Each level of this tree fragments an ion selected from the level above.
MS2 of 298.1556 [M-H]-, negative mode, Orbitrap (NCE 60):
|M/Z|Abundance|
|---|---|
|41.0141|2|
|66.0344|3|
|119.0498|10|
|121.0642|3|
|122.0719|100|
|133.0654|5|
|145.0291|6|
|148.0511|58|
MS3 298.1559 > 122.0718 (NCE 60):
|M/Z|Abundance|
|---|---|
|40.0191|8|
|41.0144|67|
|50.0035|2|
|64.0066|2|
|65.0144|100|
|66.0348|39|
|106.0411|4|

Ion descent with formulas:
C17H20N3O2- -(C11H12O2)-> C6H8N3-
Q: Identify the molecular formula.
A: C17H21N3O2
Q: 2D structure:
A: n1[nH]c(C2CC2)cc1NC(=O)C(C)Cc1ccc(OC)cc1
